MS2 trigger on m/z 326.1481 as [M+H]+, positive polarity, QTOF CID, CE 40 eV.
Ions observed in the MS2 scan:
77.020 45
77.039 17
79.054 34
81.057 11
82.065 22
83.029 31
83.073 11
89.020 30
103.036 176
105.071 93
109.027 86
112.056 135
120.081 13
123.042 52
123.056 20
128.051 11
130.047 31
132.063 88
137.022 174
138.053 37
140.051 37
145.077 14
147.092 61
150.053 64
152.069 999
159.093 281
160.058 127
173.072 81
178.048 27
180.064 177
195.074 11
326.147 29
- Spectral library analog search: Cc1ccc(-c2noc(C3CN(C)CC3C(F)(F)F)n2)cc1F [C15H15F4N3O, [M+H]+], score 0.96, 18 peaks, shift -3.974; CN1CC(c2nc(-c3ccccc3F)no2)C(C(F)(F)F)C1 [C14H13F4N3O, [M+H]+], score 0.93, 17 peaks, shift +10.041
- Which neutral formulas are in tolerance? C16H18F3N3O (+1.9 ppm), C14H23N5S2 (+4.1 ppm), C10H21ClFN7O2 (-6.5 ppm); 36 CHNOPSFCl formulas within 10 ppm
- Formula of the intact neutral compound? C16H18F3N3O
- Which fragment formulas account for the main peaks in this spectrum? 173.072 C10H9N2O+; 152.069 C6H9F3N+; 132.063 C6H8F2N+; 109.027 C4H4F3+; 103.036 C5H5F2+
- Chemical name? 3-(4-ethylphenyl)-5-[1-methyl-4-(trifluoromethyl)pyrrolidin-3-yl]-1,2,4-oxadiazole
- Top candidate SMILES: c1cc(-c2noc(C3CN(C)CC3C(F)(F)F)n2)ccc1CC
